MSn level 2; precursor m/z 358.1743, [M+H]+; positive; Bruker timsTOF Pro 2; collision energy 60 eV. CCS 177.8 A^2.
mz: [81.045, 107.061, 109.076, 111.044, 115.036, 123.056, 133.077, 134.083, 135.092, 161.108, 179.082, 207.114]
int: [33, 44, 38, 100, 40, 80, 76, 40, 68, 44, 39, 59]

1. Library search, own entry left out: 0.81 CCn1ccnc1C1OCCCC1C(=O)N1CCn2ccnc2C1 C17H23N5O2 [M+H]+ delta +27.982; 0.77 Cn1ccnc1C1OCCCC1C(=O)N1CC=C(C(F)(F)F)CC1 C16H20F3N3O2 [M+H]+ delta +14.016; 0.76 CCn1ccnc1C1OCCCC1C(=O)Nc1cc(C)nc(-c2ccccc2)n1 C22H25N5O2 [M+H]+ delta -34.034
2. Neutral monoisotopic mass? 357.1664
3. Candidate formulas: C12H20FN9O3 (-0.8 ppm), C17H22F3N3O2 (+1.7 ppm), C14H29ClFN3O2S (+4.8 ppm), C13H29FN3O3PS (+5.3 ppm), C10H25FN7O4P (-5.4 ppm); 56 CHNOPSFCl formulas within 10 ppm
4. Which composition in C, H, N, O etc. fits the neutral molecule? C17H22F3N3O2
5. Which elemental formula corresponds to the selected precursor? C17H23F3N3O2+
6. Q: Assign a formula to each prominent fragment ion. 207.114 C11H15N2O2+, 135.092 C8H11N2+, 134.083 C8H10N2+, 111.044 C6H7O2+, 107.061 C6H7N2+
7. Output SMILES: CCn1ccnc1C1OCCCC1C(=O)N1CC=C(C(F)(F)F)CC1
